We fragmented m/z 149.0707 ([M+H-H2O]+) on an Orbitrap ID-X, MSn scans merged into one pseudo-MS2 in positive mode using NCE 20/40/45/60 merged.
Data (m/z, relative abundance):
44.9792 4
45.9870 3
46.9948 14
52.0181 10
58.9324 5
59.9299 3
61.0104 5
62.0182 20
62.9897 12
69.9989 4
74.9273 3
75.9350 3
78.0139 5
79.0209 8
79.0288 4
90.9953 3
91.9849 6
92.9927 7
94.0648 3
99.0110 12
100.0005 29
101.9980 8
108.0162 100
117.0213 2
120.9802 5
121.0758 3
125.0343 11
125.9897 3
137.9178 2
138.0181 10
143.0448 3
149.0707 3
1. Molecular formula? C8H10N2O2
2. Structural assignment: C1CCCc2nc(C(=O)O)cn21
